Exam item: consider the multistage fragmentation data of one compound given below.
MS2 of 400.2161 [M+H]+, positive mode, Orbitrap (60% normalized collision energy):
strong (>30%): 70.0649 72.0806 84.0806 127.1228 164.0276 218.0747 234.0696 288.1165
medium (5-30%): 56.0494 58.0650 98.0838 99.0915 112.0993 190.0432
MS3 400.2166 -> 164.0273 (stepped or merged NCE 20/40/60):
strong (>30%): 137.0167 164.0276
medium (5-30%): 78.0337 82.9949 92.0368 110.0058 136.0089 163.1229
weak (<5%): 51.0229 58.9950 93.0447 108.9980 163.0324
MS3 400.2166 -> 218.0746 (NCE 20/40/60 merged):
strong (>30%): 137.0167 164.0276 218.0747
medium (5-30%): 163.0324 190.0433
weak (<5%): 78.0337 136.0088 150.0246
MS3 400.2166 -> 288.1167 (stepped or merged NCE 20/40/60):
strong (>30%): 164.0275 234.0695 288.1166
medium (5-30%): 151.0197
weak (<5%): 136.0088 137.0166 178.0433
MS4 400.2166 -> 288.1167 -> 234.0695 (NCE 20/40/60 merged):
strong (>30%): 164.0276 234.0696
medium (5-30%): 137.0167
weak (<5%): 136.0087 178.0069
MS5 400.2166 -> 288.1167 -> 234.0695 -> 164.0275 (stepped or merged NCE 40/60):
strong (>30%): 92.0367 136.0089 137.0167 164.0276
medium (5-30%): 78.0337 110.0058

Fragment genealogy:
C21H30N5OS+ -(C14H24N2O)-> C7H6N3S+
C21H30N5OS+ -(C10H18N2O)-> C11H12N3S+
C21H30N5OS+ -(C6H12N2)-> C15H18N3OS+ -(C4H6)-> C11H12N3OS+ -(C4H6O)-> C7H6N3S+
FORMULA	C21H29N5OS
SMILES	CCN1CCN(CC#CCOC2CCN(c3nc4cnccc4s3)CC2)CC1
